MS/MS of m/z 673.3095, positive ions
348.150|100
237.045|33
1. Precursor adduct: [2M+Na]+
2. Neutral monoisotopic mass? 325.1602
3. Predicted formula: C16H21F2N3O2
4. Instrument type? Bruker timsTOF Pro 2
5. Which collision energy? 60 eV
6. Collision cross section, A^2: 267.5
